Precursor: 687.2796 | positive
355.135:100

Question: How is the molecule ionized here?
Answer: [2M+Na]+
Question: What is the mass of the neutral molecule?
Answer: 332.1460
Question: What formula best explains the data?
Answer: C14H19F3N4O2
Question: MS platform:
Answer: Bruker timsTOF Pro 2
Question: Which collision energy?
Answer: 20 eV
Question: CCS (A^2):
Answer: 235.3
